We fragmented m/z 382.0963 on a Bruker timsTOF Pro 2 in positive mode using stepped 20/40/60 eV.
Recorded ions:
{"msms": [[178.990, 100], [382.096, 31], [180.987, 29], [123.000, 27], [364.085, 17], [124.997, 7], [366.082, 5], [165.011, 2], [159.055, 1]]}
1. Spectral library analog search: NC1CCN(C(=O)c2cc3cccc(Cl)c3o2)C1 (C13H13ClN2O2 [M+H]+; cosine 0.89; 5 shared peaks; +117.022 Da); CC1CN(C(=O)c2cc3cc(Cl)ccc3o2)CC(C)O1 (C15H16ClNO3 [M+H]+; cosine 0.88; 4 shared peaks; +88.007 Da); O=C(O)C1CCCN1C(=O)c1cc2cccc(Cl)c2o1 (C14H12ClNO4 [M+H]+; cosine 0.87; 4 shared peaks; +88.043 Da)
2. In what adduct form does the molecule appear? [M+H]+
3. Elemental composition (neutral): C20H16ClN3O3
4. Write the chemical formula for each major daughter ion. 364.085 C20H15ClN3O2+, 178.990 C9H4ClO2+, 123.000 C7H4Cl+
5. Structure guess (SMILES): Cc1c(NC(=O)c2cc3cc(Cl)ccc3o2)c(=O)n(-c2ccccc2)n1C
